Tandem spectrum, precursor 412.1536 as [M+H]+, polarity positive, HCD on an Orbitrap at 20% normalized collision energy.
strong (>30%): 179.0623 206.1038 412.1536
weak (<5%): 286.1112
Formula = C21H22ClN5O2
Groups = amide; benzene ring; pyrazole; pyrimidine; aryl chloride
Smiles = O=C(Nc1cc(C)nn1-c1nc(=O)cc(C)[nH]1)C1(c2ccc(Cl)cc2)CCCC1
